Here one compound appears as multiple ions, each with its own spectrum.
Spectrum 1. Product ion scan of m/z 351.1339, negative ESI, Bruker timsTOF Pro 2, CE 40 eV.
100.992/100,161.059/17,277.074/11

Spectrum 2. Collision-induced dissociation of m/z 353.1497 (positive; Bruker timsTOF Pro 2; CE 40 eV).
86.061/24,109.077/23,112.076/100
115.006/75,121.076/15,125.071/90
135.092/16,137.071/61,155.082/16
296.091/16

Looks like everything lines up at 352.1412 from 351.1339 as [M-H]-; 352.1424 from 353.1497 as [M+H]+ neutral.
State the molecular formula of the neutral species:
C15H21ClN6O2
Which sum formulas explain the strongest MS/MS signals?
from the [M+H]+ precursor, 137.071 C7H9N2O+; 125.071 C6H9N2O+; 115.006 C4H4ClN2+; 112.076 C6H10NO+; 86.061 C4H8NO+
Structure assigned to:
2-(4-chloro-1H-pyrazol-1-yl)-N-{[(2S,3S)-4-methyl-3-(1-methyl-1H-pyrazol-5-yl)morpholin-2-yl]methyl}acetamide
Deduced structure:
CN1CCOC(CNC(=O)Cn2cc(Cl)cn2)C1c1ccnn1C
